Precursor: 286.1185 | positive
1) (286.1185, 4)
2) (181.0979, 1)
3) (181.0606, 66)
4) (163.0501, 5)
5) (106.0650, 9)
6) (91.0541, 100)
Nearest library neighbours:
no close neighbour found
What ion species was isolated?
[M+H]+
Based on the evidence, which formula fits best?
C15H15N3O3
Are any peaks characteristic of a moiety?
91.0541 = benzyl/tropylium
Please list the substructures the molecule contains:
amide, benzene ring, pyrimidine
Write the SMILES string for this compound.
O=C(NOCc1ccccc1)c1cnc(C2CC2)[nH]c1=O
Name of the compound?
N-(benzyloxy)-2-cyclopropyl-6-oxo-1,6-dihydropyrimidine-5-carboxamide
MS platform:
Orbitrap ID-X
Which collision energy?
20% (normalized)
